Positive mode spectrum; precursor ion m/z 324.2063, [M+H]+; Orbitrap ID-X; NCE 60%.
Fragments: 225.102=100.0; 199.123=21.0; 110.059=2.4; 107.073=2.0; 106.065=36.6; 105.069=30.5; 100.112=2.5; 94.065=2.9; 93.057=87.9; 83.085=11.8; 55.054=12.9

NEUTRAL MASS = 323.1998
PRECURSOR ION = C20H26N3O+
FORMULA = C20H25N3O
SMILES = O=C(Nc1cccc(CCc2ccccn2)c1)NC1CCCCC1
NAME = N-cyclohexyl-N'-{3-[2-(2-pyridinyl)ethyl]phenyl}urea
